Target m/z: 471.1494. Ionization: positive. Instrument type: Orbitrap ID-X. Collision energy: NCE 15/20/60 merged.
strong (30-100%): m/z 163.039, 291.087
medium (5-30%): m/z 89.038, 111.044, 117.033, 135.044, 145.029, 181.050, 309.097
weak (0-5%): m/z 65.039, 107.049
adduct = [M+H]+
neutral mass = 470.1424
formula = C21H26O12
fragments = 291.087 C15H15O6+; 163.039 C9H7O3+; 135.044 C8H7O2+
smiles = O=C(C=Cc1ccc(O)c(O)c1)OC1C(O)C=CC(OC2OC(CO)C(O)C(O)C2O)C1O
